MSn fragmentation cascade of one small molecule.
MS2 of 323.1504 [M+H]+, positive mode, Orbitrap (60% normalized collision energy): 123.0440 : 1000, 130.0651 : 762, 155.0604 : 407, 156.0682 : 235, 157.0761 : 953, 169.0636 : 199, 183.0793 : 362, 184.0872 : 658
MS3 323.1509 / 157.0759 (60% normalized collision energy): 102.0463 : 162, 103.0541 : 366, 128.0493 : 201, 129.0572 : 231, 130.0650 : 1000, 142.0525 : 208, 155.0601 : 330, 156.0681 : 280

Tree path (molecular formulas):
C18H19N4O2+, minus C8H10N2O2 gives C10H9N2+
FORMULA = C18H18N4O2
SMILES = Cc1cc(C(=O)N2CCc3[nH]cnc3C2c2cccnc2)oc1C
